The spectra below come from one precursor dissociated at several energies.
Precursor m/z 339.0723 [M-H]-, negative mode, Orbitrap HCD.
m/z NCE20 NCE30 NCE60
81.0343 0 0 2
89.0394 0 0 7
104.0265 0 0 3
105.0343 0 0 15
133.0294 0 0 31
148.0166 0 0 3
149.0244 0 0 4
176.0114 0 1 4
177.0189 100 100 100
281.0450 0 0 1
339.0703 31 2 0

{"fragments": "177.0189 C9H5O4-, 133.0294 C8H5O2-", "formula": "C15H16O9", "class": "Phenylpropanoids and polyketides > Coumarins and derivatives > Coumarin glycosides", "np_class": "Shikimates and Phenylpropanoids > Coumarins > Simple coumarins", "smiles": "OC1C(Oc2cc3ccc(=O)oc3cc2O)OC(CO)C(O)C1O", "name": "Esculin"}
